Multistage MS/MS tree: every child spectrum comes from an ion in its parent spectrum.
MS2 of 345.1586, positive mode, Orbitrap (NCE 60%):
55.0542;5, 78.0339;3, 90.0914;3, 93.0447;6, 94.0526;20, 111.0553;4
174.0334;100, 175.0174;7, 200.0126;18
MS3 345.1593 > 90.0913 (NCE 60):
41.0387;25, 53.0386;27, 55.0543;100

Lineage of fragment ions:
C14H25N4O4S+ -(C10H13N3O3S)-> C4H12NO+
What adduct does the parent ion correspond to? [M+H]+. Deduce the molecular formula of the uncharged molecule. C14H24N4O4S. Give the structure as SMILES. CCC(CO)NC(=O)Nc1ccc(S(=O)(=O)NC(C)(C)C)cn1.
